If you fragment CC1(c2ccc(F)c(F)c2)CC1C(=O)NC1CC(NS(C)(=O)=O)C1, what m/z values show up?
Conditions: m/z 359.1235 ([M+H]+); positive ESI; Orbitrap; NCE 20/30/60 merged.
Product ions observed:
- High, over 30%: 70.065,127.035,148.043,165.069,180.038,195.061
- Mid, 5 to 30%: 43.018,147.060,167.067,177.051,212.088,359.123
